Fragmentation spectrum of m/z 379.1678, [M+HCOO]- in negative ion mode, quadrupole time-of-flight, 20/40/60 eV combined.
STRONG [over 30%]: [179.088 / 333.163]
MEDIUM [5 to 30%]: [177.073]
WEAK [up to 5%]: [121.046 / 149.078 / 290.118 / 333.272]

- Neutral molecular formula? C18H23FN2O3
- Structure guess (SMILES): CN1CC(C(=O)NCC2(c3cccc(F)c3)CCOCC2)CC1=O
